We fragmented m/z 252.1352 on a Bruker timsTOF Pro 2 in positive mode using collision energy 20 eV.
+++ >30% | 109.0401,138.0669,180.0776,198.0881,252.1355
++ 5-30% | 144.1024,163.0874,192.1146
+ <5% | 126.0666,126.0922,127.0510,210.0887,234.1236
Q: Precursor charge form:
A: [M+H]+
Q: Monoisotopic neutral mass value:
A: 251.1270
Q: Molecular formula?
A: C12H17N3O3
Q: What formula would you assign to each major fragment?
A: 234.1236 C12H16N3O2+; 198.0881 C8H12N3O3+; 192.1146 C10H14N3O+; 180.0776 C8H10N3O2+; 163.0874 C9H11N2O+; 144.1024 C7H14NO2+; 138.0669 C6H8N3O+; 109.0401 C5H5N2O+
Q: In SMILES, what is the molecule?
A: Cc1cc(C(=O)N(CCC(=O)O)CC2CC2)n[nH]1
